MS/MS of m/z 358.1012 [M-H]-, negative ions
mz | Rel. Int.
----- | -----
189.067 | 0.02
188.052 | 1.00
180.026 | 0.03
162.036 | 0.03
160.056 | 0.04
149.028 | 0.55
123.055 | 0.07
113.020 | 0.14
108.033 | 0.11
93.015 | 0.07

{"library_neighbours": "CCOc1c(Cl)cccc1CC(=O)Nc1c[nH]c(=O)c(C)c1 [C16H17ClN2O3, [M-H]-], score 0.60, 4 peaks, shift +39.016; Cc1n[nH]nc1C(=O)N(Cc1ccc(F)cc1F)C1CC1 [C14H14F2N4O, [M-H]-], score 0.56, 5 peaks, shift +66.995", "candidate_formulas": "C18H15F2N3O3 (+0.9 ppm), C15H20Cl2FN5 (+1.4 ppm), C15H19F2N3O3S (-8.5 ppm); 93 CHNOPSFCl formulas within 10 ppm", "formula": "C18H15F2N3O3", "precursor_ion": "C18H14F2N3O3-", "groups": "amide; benzene ring; pyridine; aryl fluoride", "name": "3-[5-(2,6-difluorophenyl)-1,3-oxazol-2-yl]-N-(1-methyl-6-oxo-1,6-dihydropyridin-3-yl)propanamide", "smiles": "Cn1cc(NC(=O)CCc2ncc(-c3c(F)cccc3F)o2)ccc1=O", "instrument": "Bruker timsTOF Pro 2", "collision_energy": "40 eV", "ccs": "191.7"}
